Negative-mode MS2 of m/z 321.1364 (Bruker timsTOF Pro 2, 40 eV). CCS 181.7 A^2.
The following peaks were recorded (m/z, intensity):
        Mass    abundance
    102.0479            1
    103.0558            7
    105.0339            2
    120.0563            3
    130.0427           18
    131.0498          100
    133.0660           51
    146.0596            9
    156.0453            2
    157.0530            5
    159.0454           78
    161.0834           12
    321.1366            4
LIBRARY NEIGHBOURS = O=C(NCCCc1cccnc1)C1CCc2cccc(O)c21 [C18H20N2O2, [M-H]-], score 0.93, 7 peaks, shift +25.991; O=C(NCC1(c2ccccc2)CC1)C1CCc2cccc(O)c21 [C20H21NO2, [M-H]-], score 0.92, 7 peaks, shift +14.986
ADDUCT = [M-H]-
FORMULA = C18H18N4O2
PRECURSOR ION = C18H17N4O2-
SMILES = Cc1nn(C)c2ncc(NC(=O)C3CCc4cccc(O)c43)cc12
